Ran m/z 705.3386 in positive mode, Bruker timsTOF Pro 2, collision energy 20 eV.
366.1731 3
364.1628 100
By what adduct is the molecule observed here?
[2M+Na]+
Determine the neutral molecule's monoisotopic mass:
341.1739
Neutral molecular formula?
C19H23N3O3
DBE:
10
